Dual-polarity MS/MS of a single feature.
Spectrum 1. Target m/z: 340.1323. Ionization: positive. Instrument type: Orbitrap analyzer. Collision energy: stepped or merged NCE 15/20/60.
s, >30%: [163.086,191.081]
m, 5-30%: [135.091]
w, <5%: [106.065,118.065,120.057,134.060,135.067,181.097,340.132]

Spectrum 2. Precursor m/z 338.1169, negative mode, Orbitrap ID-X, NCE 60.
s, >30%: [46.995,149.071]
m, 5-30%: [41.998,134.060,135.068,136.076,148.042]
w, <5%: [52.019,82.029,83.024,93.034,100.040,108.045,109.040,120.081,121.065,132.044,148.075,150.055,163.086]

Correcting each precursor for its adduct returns 339.1250 from 340.1323 as [M+H]+, 339.1242 from 338.1169 as [M-H]-.
Q: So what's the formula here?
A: C15H21N3O4S
Q: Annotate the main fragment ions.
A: from the [M+H]+ precursor, 191.081 C10H11N2O2+, 163.086 C9H11N2O+, 135.091 C8H11N2+, 135.067 C8H9NO+
Q: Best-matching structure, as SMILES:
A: CSCCC(NC(=O)Cn1nc2c(cc1=O)CCCC2)C(=O)O
